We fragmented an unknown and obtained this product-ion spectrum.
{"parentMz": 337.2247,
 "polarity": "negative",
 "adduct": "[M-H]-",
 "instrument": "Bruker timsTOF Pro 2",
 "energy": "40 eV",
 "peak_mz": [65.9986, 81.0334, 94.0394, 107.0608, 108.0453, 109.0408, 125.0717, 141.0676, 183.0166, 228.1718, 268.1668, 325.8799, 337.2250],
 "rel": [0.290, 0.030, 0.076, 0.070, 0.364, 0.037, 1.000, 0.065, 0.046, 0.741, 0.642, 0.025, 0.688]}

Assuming [M-H]-, subtracting the adduct gives 337.2247 + 1.0073 = 338.2320 Da for the neutral.
My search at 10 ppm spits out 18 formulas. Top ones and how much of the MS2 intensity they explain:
C17H30N4O3 +0.5 ppm, 98%
C10H30N10OS -1.5 ppm, 73%
C11H31N8O2P +3.6 ppm, 73%
C10H27FN10O2 +5.1 ppm, 73%
C13H26N10O +8.5 ppm, 94%
m/z 141.0676 unexplained by C13H26N10O; explained by C17H30N4O3 as C6H9N2O2-.
Given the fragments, C17H30N4O3 is the most plausible formula (+0.5 ppm; RDBE 5).
Product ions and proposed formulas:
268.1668 C13H22N3O3-, loss of C4H7N
228.1718 C11H22N3O2-, loss of C6H7NO
141.0676 C6H9N2O2-, loss of C11H20N2O
125.0717 C6H9N2O-, loss of C11H20N2O2
109.0408 C5H5N2O-, loss of C12H24N2O2
108.0453 C6H6NO-, loss of C11H23N3O2
107.0608 C6H7N2-, loss of C11H22N2O3
94.0394 C4H4N3-, loss of C13H25NO3
65.9986 C3NO-, loss of C14H29N3O2
Portions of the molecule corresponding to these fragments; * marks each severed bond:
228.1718 *NC(=O)CN1CCN(CC(C)O)C(CC)C1
125.0717 *Nc1cc(C(C)C)no1
108.0453 *c1cc(C(C)C)no1
65.9986 *c1cc(*)on1
It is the C17H30N4O3 compound drawn as CCC1CN(CC(=O)Nc2cc(C(C)C)no2)CCN1CC(C)O.
